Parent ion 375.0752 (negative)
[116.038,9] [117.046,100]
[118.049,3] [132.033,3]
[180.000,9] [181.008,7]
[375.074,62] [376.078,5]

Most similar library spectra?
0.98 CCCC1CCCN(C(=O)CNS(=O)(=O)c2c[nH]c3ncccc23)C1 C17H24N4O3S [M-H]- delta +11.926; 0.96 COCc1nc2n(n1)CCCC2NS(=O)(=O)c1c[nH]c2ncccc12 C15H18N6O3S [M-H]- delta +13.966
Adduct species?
[M-H]-
Formula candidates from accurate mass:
C13H22F2O6S2 (-0.3 ppm), C14H15F3N4O3S (+2.1 ppm), C11H22ClFN4O3S2 (+5.0 ppm); 165 CHNOPSFCl formulas within 10 ppm
Empirical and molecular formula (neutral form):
C14H15F3N4O3S
What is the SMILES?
O=C1C(NS(=O)(=O)c2c[nH]c3ncccc23)CCCN1CC(F)(F)F
MS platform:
Bruker timsTOF Pro 2
Which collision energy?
stepped 20/40/60 eV
CCS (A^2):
169.8
